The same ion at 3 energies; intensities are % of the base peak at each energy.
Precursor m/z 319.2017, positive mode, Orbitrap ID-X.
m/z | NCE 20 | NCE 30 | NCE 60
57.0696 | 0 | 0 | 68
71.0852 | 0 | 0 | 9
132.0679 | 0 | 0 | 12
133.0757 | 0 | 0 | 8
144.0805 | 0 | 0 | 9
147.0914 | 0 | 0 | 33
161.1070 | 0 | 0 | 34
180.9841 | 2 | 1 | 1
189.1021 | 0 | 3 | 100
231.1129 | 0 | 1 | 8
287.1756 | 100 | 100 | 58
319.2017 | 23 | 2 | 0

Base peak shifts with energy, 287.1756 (C17H23N2O2+) first, then 189.1021 (C11H13N2O+) at the top of the ramp.
{"adduct": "[M+H]+", "fragments": "287.1756 C17H23N2O2+; 189.1021 C11H13N2O+; 161.1070 C10H13N2+; 147.0914 C9H11N2+; 132.0679 C8H8N2+; 57.0696 C4H9+", "formula": "C18H26N2O3", "smiles": "COCCN1C(=O)CCc2cc(NC(=O)CC(C)(C)C)ccc21", "name": "N-[1-(2-METHOXYETHYL)-2-OXO-1,2,3,4-TETRAHYDROQUINOLIN-6-YL]-3,3-DIMETHYLBUTANAMIDE"}
